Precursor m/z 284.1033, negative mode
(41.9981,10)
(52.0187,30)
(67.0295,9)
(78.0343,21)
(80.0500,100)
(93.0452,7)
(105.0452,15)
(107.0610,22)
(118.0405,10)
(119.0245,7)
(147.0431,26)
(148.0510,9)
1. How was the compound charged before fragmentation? [M-H]-
2. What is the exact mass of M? 285.1113
3. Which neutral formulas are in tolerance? C10H16ClN7O (+0.3 ppm), C15H15N3O3 (-2.7 ppm), C8H20FN5OS2 (+4.4 ppm); 12 CHNOPSFCl formulas within 5 ppm
4. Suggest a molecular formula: C15H15N3O3
5. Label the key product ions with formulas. 147.0431 C7H5N3O-; 52.0187 C3H2N-; 41.9981 CNO-
6. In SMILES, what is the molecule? O=C(O)CCN(Cc1ccccc1)C(=O)c1ccnnc1
7. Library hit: 3-[N-benzyl-1-(pyridazin-4-yl)formamido]propanoic acid
8. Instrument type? Orbitrap ID-X
9. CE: 60% (normalized)
